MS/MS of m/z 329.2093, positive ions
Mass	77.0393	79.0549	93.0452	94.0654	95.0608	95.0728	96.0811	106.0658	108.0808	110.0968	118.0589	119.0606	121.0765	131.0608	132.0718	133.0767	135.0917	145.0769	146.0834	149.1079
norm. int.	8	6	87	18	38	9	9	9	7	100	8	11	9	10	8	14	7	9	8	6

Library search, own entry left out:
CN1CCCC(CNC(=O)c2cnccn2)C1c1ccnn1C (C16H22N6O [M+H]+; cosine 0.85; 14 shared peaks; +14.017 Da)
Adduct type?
[M+H]+
Molecule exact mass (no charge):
328.2012
Formula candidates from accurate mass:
C14H25FN6O2 (-0.8 ppm), C17H24N6O (+2.6 ppm), C22H26F2 (+5.4 ppm), C13H30ClFN4O2 (-6.4 ppm), C14H28N6OS (-7.6 ppm); 25 CHNOPSFCl formulas within 10 ppm
Best-fit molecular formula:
C17H24N6O
Composition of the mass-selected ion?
C17H25N6O+
MS2 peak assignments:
110.0968 C7H12N+; 95.0608 C5H7N2+; 93.0452 C5H5N2+
Elucidated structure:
Cc1ccnc(C(=O)NCC2CCCN(C)C2c2ccnn2C)n1
Instrument:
Bruker timsTOF Pro 2
Energy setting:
60 eV
CCS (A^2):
183.3
